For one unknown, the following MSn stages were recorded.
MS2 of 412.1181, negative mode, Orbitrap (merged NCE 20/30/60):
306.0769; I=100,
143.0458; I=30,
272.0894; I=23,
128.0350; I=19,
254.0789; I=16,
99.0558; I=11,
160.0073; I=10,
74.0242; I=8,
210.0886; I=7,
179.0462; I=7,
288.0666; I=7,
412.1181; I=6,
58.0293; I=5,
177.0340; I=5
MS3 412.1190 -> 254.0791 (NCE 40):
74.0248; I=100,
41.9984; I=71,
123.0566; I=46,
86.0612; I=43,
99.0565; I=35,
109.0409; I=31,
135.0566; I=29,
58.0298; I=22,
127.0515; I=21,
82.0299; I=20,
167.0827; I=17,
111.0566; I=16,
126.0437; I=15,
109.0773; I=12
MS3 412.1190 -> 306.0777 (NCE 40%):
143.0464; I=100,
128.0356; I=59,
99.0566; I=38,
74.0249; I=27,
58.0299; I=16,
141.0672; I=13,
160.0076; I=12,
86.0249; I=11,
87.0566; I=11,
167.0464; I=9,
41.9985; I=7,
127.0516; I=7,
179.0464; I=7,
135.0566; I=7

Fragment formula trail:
C17H22N3O7S- -(C7H10O2S)-> C10H12N3O5-
C17H22N3O7S- -(C7H6O)-> C10H16N3O6S-
Q: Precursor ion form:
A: [M-H]-
Q: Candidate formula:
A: C17H23N3O7S
Q: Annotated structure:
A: NC(CCC(=O)NC(CSCc1ccc(O)cc1)C(=O)NCC(=O)O)C(=O)O
Q: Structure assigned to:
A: S-(4-Hydroxybenzyl)glutathione
Q: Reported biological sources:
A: Gastrodia elata
